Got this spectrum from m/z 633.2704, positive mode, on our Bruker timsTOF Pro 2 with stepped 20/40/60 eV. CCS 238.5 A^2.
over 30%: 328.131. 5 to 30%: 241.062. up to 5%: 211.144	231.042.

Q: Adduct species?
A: [2M+Na]+
Q: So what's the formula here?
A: C12H23N3O4S
Q: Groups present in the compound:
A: sulfonamide; urea; piperidine; morpholine
Q: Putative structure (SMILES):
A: CS(=O)(=O)NCC1CCCCN1C(=O)N1CCOCC1
